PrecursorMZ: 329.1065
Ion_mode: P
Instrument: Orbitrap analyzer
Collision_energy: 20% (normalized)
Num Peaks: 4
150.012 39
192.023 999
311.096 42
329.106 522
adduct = [M+H]+
neutral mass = 328.0994
formula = C16H16N4O2S
fragments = 311.096 C16H15N4OS+; 192.023 C8H6N3OS+; 150.012 C6H4N3S+
smiles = n12ccccc1nnc2SCC(=O)Nc1ccc(OCC)cc1
